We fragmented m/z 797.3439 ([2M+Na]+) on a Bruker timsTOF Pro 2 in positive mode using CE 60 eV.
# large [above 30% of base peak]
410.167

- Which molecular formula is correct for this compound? C18H24F3N3O3
- What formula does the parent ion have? C36H48F6N6NaO6+
- Ring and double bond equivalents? 7
